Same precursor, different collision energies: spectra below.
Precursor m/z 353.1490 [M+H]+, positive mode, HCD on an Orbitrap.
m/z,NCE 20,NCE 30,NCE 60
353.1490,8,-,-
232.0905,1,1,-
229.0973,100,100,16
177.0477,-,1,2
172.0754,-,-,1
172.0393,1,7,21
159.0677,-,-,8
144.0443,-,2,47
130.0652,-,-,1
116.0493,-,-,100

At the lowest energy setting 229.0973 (C13H13N2O2+) is the base peak; at the highest, 116.0493 (C8H6N+) is.
Question: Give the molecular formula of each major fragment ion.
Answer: 229.0973 C13H13N2O2+; 172.0393 C10H6NO2+; 144.0443 C9H6NO+; 116.0493 C8H6N+
Question: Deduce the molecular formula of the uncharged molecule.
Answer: C20H20N2O4
Question: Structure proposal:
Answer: COc1ccccc1OCCN(C)C(=O)c1cc(=O)[nH]c2ccccc12
